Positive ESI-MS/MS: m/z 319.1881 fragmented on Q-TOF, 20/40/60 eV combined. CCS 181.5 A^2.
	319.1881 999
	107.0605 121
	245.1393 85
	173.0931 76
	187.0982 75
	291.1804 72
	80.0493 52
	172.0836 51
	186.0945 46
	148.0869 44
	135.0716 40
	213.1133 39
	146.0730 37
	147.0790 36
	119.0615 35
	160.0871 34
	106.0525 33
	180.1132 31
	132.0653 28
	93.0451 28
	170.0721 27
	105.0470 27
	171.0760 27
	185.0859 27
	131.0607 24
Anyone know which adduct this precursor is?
[M+H]+
Molecular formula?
C15H22N6O2
Inferred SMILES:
CCOCc1nc(C)cc(N2CC(OC)C(c3c[nH]nn3)C2)n1
